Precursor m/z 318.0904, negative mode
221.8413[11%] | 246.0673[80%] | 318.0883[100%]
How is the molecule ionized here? [M-H]-. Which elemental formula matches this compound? C17H18ClNO3. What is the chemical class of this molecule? Benzene and substituted derivatives / Benzoic acids and derivatives. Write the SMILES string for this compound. c1cc(C(=O)O)ccc1CNCc1ccc(OCC)c(Cl)c1. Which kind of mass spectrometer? Orbitrap ID-X. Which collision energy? 20% (normalized).
